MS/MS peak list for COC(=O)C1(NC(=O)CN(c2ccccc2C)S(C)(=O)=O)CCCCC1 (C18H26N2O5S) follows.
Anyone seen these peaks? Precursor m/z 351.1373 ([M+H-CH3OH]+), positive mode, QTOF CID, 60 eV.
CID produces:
intense (30-100%): 118.0658 [C8H8N+], 120.0813 [C8H10N+] | moderate (5-30%): 91.0544 [C7H7+], 106.0680, 119.0764 | faint (0-5%): 81.0716 [C6H9+], 91.0563, 93.0698 [C7H9+], 97.0900 [C6H11N+], 98.0991, 106.0643 [C7H8N+], 162.9740, 198.0583 [C9H12NO2S+]
Collision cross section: 176.5
